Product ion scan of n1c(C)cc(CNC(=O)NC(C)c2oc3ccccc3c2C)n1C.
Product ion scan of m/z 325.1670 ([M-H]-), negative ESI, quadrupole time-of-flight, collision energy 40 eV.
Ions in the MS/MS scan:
strong (>30%): 133.0656 [C9H9O-]
medium (5-30%): 174.0927 [C11H12NO-] 175.0962
weak (<5%): 117.0334 [C8H5O-] 119.0474 158.0616 [C10H8NO-]
